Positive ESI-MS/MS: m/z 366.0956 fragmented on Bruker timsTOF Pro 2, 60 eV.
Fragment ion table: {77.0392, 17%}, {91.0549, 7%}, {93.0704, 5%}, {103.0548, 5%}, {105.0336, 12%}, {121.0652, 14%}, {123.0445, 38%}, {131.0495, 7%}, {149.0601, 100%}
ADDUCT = [M+H]+
FORMULA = C16H19N3O3S2
SMILES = CCN(Cc1ccc2c(c1)OCCO2)C(=O)CSc1nnc(C)s1
NAME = N-[(2,3-dihydro-1,4-benzodioxin-6-yl)methyl]-N-ethyl-2-[(5-methyl-1,3,4-thiadiazol-2-yl)sulfanyl]acetamide
